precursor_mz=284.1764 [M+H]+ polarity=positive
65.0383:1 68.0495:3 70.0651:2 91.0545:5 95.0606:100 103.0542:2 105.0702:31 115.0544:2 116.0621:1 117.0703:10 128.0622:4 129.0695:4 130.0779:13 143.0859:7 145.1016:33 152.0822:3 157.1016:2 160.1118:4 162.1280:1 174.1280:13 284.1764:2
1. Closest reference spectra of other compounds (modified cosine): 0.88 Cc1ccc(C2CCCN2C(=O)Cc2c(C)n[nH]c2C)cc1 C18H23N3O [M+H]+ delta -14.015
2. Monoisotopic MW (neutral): 283.1685
3. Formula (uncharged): C17H21N3O
4. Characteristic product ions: 91.0545 = benzyl/tropylium
5. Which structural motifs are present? amide; benzene ring; pyrrolidine; pyrazole
6. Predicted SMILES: Cc1cnn(CC(=O)N2CCC(c3ccccc3C)C2)c1
7. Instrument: Bruker timsTOF Pro 2
8. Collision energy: 40 eV
9. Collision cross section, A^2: 172.5
